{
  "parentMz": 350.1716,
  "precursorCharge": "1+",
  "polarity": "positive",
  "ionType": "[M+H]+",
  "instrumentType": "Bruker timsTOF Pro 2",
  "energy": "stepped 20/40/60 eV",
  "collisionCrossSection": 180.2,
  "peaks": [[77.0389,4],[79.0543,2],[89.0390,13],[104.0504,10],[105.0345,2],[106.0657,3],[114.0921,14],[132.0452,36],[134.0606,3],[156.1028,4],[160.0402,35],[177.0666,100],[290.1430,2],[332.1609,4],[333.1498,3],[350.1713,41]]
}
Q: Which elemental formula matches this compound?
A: C17H23N3O5
Q: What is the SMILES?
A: C1CCOC1CN(CCC(=O)O)C(=O)c1ccc(CNC(N)=O)cc1
